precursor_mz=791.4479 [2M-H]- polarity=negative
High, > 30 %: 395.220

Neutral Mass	396.2274
Formula	C21H28N6O2
Instrument	Bruker timsTOF Pro 2
Collision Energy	40 eV
Ccs	271.0
